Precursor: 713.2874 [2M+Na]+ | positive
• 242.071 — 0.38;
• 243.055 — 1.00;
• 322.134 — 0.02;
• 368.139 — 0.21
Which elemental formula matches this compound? C18H20FN3O3
What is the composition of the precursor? C36H40F2N6NaO6+
2D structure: Cn1nc(C(=O)NC2(C(=O)O)CCCCC2)cc1-c1ccc(F)cc1
Instrument: Bruker timsTOF Pro 2
Energy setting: 60 eV
CCS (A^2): 280.2
